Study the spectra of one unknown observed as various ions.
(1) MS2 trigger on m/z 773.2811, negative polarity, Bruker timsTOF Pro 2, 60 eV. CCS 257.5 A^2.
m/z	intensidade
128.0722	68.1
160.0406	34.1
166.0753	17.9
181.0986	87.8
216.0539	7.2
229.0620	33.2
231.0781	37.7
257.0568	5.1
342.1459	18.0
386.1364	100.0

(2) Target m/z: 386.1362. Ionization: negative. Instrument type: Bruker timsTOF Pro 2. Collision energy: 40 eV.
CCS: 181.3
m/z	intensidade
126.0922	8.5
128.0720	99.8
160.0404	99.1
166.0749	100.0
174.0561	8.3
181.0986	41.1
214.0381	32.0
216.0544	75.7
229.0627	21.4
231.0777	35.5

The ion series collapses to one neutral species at 387.1442 from 773.2811 as [2M-H]-; 387.1435 from 386.1362 as [M-H]-.
1. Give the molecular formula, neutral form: C19H21N3O6
2. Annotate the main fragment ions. from the [M-H]- precursor, 231.0777 C12H11N2O3-; 181.0986 C9H13N2O2-; 166.0749 C8H10N2O2-; 160.0404 C9H6NO2-; 128.0720 C6H10NO2-
3. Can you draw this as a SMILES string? N1(C)C(=O)c2ccc(C(=O)N(C)CC(=O)N3CCCC(C(=O)O)C3)cc2C1=O
